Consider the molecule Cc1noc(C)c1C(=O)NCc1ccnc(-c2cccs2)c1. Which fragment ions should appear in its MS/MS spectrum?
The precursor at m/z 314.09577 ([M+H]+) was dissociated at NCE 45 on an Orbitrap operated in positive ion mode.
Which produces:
56.04943 / 2
82.02862 / 24
98.05992 / 9
124.03928 / 11
161.02992 / 3
162.03718 / 30
174.03725 / 8
175.04510 / 85
189.04811 / 66
190.05588 / 100
213.04851 / 2
217.04310 / 65
227.06403 / 9
243.05861 / 3
255.05866 / 7
257.06216 / 3
271.07770 / 7
272.08542 / 10
314.09593 / 41
